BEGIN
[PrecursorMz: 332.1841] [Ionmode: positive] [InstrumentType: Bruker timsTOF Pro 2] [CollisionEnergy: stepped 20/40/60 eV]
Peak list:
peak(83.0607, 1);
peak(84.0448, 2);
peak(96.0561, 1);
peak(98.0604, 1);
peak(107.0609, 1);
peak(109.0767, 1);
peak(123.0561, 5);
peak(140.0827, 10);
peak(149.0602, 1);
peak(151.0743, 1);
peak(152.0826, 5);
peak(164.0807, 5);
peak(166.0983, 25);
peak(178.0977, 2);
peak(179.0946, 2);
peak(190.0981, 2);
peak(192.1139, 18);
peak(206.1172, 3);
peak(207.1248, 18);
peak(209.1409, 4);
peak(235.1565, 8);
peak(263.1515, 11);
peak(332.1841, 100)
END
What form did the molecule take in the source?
[M+H]+
Neutral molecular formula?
C15H21N7O2
For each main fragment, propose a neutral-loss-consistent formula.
263.1515 C13H19N4O2+; 235.1565 C12H19N4O+; 207.1248 C10H15N4O+; 192.1139 C10H14N3O+; 166.0983 C8H12N3O+; 152.0826 C7H10N3O+; 140.0827 C6H10N3O+; 123.0561 C6H7N2O+
From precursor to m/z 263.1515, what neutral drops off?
C2H3N3
What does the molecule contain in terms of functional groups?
amide, methoxy, piperazine, pyrimidine
Report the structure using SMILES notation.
COc1cc(C)nc(N2CCN(C(=O)C(C)n3cncn3)CC2)n1
